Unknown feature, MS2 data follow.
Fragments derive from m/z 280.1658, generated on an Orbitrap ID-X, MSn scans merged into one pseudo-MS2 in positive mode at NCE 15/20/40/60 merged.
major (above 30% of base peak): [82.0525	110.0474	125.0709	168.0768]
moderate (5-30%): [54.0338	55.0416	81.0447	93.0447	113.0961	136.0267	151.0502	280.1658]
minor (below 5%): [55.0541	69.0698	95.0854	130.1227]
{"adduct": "[M+H]+", "formula": "C14H21N3O3", "smiles": "c1ccc(NC(=O)NC2(CC)CCOCC2)c(OC)n1"}
